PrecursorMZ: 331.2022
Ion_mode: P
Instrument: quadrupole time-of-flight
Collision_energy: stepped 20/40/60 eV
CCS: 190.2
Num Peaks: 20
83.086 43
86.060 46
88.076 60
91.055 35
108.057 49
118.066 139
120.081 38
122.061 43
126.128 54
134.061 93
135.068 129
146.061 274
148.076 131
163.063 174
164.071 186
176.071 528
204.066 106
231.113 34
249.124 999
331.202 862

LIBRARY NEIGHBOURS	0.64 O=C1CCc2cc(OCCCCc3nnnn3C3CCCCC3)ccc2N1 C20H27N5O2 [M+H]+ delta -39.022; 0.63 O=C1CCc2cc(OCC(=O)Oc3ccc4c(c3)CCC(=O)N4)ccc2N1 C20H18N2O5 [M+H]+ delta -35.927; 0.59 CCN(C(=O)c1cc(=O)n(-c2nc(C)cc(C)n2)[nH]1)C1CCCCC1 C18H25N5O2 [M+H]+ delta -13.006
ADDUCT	[M+H]+
FORMULA	C19H26N2O3
GROUPS	amide, lactam, benzene ring
SMILES	CCN(C(=O)COc1ccc2c(c1)NC(=O)CC2)C1CCCCC1
NAME	N-cyclohexyl-N-ethyl-2-[(2-oxo-1,2,3,4-tetrahydroquinolin-7-yl)oxy]acetamide
